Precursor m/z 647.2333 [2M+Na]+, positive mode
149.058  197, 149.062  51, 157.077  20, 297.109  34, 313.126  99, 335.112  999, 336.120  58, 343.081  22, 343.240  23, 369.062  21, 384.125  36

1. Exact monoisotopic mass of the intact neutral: 312.1222
2. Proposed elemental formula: C16H16N4O3
3. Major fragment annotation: 335.112 C16H16N4NaO3+
4. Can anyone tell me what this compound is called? 6-ethoxy-N-[3-(furan-2-yl)-1-methyl-1H-pyrazol-5-yl]pyridine-3-carboxamide
5. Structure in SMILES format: c1(-c2cc(NC(=O)c3ccc(OCC)nc3)n(C)n2)ccco1
6. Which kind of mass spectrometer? Bruker timsTOF Pro 2
7. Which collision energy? 40 eV
8. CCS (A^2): 260.2
